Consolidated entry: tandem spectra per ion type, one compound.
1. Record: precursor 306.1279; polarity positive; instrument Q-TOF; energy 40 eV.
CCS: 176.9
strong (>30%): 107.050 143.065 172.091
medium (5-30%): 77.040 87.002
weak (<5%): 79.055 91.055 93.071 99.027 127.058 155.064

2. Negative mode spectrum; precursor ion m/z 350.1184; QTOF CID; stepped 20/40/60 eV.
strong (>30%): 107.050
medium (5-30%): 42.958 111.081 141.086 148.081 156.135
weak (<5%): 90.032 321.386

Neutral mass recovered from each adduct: 305.1206 from 306.1279 as [M+H]+; 305.1202 from 350.1184 as [M+HCOO]-.
What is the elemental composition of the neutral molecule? C15H19N3O2S
What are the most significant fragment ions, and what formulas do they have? from the [M+HCOO]- precursor, 107.050 C7H7O-
What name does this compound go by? N-[(5-tert-butyl-1,3,4-thiadiazol-2-yl)methyl]-2-(3-hydroxyphenyl)acetamide
Resolved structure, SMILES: CC(C)(C)c1nnc(CNC(=O)Cc2cccc(O)c2)s1
